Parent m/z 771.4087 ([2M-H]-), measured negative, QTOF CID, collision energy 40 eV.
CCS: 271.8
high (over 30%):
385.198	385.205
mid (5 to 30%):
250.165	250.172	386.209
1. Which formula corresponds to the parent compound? C19H26N6O3
2. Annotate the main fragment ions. 385.198 C19H25N6O3-
3. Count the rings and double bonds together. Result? 10
